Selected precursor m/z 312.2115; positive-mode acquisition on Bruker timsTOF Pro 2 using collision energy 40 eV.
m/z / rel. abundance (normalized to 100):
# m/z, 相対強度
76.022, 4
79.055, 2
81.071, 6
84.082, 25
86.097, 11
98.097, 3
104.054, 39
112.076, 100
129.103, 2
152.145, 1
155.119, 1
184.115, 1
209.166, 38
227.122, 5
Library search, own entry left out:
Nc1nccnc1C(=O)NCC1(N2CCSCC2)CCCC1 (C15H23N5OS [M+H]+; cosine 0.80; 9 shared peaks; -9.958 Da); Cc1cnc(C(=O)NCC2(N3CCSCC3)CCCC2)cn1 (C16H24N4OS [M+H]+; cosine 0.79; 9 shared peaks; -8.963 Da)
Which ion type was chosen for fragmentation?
[M+H]+
Which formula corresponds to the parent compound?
C16H29N3OS
Canonical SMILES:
CN(C(=O)NCC1(N2CCSCC2)CCCC1)C1CCC1
